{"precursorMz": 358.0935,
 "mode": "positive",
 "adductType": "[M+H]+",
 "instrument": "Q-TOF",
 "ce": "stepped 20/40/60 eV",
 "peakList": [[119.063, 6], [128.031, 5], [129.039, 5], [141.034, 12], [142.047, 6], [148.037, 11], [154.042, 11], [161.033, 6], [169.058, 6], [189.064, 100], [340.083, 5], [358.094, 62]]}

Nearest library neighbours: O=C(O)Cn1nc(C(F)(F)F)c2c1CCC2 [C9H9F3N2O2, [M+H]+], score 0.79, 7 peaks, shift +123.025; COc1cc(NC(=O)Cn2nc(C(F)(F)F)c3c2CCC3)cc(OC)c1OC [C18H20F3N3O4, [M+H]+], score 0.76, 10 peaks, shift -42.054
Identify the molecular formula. C16H15ClF3N3O
What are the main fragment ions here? 189.064 C8H8F3N2+, 169.058 C8H7F2N2+, 154.042 C8H9ClN+
Canonical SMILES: Cc1ccc(Cl)cc1NC(=O)Cn1nc(C(F)(F)F)c2c1CCC2
So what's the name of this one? N-(5-chloro-2-methylphenyl)-2-[3-(trifluoromethyl)-1H,4H,5H,6H-cyclopenta[c]pyrazol-1-yl]acetamide
